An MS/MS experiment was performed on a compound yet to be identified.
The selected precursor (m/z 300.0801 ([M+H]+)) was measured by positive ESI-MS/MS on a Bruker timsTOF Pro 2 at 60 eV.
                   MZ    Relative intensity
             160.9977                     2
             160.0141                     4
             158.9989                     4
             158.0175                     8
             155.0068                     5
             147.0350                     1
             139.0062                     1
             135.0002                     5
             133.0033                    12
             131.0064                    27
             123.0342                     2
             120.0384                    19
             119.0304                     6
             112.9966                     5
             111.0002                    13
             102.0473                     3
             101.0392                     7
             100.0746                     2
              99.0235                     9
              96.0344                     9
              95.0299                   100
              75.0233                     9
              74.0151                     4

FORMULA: C14H15ClFNO3
NAME: 3-(4-chloro-3-fluorophenyl)-3-(pent-4-enamido)propanoic acid
SMILES: C=CCCC(=O)NC(CC(=O)O)c1ccc(Cl)c(F)c1
